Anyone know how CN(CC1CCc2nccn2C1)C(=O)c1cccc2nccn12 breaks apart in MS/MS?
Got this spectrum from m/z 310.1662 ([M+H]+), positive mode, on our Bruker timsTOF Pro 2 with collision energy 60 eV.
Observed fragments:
117.045 <100>
121.076 <33>
145.040 <26>
119.061 <24>
135.092 <13>
90.034 <8>
CCS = 174.5
